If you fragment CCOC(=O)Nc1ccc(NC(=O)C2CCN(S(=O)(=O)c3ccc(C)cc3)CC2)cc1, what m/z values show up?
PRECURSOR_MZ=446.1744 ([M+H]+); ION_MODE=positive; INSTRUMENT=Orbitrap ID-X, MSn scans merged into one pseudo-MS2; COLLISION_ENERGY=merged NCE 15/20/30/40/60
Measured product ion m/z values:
266.0847;55
238.0897;58
184.0428;66
181.0973;4
155.0161;71
126.0550;6
119.0604;34
109.0648;52
98.0600;7
94.0413;6
91.0542;100
82.0650;13
68.0494;5
65.0386;51
63.0229;3
51.0229;3
